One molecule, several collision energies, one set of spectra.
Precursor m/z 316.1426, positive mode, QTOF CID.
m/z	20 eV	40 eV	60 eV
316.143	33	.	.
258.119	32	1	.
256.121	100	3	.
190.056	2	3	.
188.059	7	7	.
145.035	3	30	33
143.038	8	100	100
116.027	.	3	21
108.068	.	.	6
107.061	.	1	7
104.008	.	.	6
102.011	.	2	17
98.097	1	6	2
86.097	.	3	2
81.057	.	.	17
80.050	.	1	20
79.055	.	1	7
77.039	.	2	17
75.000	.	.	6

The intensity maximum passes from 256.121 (C12H19ClN3O+) at low energy to 143.038 (C6H8ClN2+) at high energy.
adduct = [M+H]+
fragments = 256.121 C12H19ClN3O+; 143.038 C6H8ClN2+; 81.057 C5H7N+; 80.050 C5H6N+; 77.039 C6H5+
formula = C14H22ClN3O3
smiles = COC(=O)C(NC(=O)Cn1nc(C)c(Cl)c1C)C(C)(C)C
